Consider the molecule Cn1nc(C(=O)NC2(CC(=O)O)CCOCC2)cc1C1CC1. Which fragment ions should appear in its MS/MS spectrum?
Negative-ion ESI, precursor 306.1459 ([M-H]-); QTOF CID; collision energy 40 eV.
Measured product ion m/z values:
mz,intensity,formula
111.0439,97,C6H7O2-
121.0769,337,C7H9N2-
141.0589,22,
164.0831,999,C8H10N3O-
216.1143,311,C12H14N3O-
